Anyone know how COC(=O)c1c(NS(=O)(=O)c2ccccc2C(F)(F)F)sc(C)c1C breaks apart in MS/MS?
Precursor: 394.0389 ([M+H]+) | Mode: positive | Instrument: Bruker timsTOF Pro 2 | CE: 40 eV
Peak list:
30-100%: 145.027	153.025	185.051
5-30%: 125.030	208.988
0-5%: 126.038	127.046	138.002	192.994
CCS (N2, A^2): 186.1
